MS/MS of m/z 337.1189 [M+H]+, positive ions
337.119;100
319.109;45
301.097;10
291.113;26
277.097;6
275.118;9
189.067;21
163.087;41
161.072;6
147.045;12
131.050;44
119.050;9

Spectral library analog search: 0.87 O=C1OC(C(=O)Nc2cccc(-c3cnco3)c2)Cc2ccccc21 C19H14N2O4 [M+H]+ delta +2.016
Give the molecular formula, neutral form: C19H16N2O4
Fragmentation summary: 319.109 C19H15N2O3+, 163.087 C9H11N2O+, 131.050 C9H7O+
Neutral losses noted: H2O (water) to 319.109
Annotation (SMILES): O=C1CCc2cc(NC(=O)C3Cc4ccccc4C(=O)O3)ccc2N1
Record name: 1-oxo-N-(2-oxo-1,2,3,4-tetrahydroquinolin-6-yl)-3,4-dihydro-1H-2-benzopyran-3-carboxamide
Which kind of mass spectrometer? Bruker timsTOF Pro 2
Energy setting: 20 eV
CCS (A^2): 191.5
